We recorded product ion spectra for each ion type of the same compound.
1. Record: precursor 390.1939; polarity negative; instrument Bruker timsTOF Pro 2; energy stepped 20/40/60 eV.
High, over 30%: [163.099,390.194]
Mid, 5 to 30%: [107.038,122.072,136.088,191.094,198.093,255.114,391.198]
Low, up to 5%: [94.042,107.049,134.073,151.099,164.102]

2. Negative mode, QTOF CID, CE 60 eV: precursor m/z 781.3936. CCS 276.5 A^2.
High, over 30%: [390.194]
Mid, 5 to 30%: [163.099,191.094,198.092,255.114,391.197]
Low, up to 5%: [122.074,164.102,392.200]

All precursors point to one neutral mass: 391.2012 from 390.1939 as [M-H]-; 391.2004 from 781.3936 as [2M-H]-.
{"formula": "C22H25N5O2", "fragments": "from the [2M-H]- precursor, 390.194 C22H24N5O2-; 255.114 C15H15N2O2-; 198.092 C13H12NO-; 191.094 C9H11N4O-; 163.099 C8H11N4-", "smiles": "Cc1cccc(Oc2ccc(NC(=O)CN3CCCC(c4nnc[nH]4)C3)cc2)c1"}
